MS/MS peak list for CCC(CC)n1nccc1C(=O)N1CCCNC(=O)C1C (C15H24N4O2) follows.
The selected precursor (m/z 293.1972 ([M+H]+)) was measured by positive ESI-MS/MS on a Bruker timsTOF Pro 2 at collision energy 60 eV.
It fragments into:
94.040 11 C4H4N3+
95.024 100 C4H3N2O+
124.051 7 C5H6N3O+
152.082 2 C7H10N3O+
Collision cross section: 166.5
